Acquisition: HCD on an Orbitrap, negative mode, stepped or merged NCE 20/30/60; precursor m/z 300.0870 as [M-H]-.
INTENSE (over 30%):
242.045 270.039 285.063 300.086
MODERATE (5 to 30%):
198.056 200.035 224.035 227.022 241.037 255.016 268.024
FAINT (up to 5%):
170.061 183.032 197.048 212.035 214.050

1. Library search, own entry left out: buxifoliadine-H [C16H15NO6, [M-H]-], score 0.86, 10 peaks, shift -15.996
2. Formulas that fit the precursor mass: C11H24ClNO2S2 (+1.9 ppm), C16H15NO5 (-2.5 ppm), C12H11F4N5 (-2.6 ppm), C9H12FN7O4 (+2.6 ppm), C9H20FN3O3S2 (+4.2 ppm); 18 CHNOPSFCl formulas within 5 ppm
3. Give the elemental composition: C16H15NO5
4. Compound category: Organoheterocyclic compounds > Quinolines and derivatives > Benzoquinolines
5. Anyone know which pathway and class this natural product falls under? Alkaloids / Anthranilic acid alkaloids / Acridone alkaloids
6. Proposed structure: COc1cc2c(c(O)c1OC)c(=O)c1cccc(O)c1n2C
7. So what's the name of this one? 1,5-dihydroxy-2,3-dimethoxy-10-methyl-9-acridone
8. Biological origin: Pleiospermium alatum, Glycosmis angustifolia, Glycosmis pentaphylla
